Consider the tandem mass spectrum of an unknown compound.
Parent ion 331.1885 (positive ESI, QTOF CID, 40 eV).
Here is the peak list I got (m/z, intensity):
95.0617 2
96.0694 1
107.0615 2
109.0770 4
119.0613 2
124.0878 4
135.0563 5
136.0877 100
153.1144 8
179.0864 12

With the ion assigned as [M+H]+, the free molecule has mass 331.1885 - 1.0073 = 330.1812.
Only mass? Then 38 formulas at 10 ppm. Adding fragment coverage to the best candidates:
C13H23FN6O3 -1.0 ppm, 100%
C16H22N6O2 +2.4 ppm, 100%
C13H26N6O2S -7.8 ppm, 100%
C21H22N4 -9.8 ppm, 96%
Coverage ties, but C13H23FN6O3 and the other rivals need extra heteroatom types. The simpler C16H22N6O2 is right (+2.4 ppm; RDBE 9).
So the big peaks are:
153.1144 C7H13N4+, loss of C9H10N2O2
136.0877 C7H10N3+, loss of C9H13N3O2
135.0563 C7H7N2O+, loss of C9H16N4O
124.0878 C6H10N3+, loss of C10H13N3O2
109.0770 C6H9N2+, loss of C10H14N4O2
Fragments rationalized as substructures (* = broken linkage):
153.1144 *NCc1cnc(N(C)C)nc1
136.0877 *Cc1cnc(N(C)C)nc1
124.0878 *c1cnc(N(C)C)nc1
Structure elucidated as CC1Cc2c(C(=O)NCc3cnc(N(C)C)nc3)n[nH]c2C(C)O1; its formula is C16H22N6O2.
